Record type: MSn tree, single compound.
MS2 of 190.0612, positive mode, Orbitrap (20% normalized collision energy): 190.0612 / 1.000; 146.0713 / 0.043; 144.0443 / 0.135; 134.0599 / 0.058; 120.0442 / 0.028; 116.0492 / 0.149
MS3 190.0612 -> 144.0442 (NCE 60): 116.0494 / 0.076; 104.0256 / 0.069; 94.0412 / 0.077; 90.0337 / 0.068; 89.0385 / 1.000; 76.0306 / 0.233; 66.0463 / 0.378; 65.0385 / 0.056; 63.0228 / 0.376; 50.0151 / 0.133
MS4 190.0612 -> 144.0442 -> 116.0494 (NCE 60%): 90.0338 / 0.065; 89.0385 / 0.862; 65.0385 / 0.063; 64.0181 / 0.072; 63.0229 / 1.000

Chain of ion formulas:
C9H8N3O2+ -(H2N2O)-> C9H6NO+ -(CO)-> C8H6N+
1. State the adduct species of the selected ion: [M+H]+
2. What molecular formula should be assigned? C9H7N3O2
3. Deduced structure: c1ccc(-n2ccnn2)c(C(=O)O)c1
4. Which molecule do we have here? 2-(1H-1,2,3-TRIAZOL-1-YL)BENZOIC ACID
